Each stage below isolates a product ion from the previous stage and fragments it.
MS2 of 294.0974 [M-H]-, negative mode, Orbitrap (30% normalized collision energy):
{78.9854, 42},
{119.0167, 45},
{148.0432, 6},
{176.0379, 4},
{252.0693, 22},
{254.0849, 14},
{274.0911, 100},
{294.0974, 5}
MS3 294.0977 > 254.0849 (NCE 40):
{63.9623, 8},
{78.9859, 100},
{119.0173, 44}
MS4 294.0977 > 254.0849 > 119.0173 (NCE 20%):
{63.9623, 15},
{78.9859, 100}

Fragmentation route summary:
C12H18F2NO3S- -(F2H2)-> C12H16NO3S- -(C8H9NO)-> C4H7O2S-
1. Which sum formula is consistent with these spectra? C12H19F2NO3S
2. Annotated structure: CS(=O)(=O)C1(CNC(=O)C2CCCC(F)(F)C2)CC1
